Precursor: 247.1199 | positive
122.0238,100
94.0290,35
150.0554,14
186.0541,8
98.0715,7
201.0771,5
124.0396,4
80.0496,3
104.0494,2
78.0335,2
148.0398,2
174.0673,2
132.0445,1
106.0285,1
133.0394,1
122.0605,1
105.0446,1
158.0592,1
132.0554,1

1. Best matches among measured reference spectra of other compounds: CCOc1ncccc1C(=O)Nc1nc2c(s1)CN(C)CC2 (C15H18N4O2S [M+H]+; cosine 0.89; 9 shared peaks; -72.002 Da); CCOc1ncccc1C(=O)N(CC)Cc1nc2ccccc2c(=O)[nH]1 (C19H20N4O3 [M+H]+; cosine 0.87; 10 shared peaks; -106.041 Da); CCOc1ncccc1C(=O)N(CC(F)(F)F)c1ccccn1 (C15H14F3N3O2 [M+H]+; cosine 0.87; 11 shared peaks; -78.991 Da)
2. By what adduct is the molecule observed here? [M+H]+
3. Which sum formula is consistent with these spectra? C12H14N4O2
4. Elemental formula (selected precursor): C12H15N4O2+
5. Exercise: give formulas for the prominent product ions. 150.0554 C8H8NO2+; 122.0238 C6H4NO2+; 94.0290 C5H4NO+
6. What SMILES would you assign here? n1c(NC(=O)c2cccnc2OCC)ccn1C
7. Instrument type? Bruker timsTOF Pro 2
8. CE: 40 eV
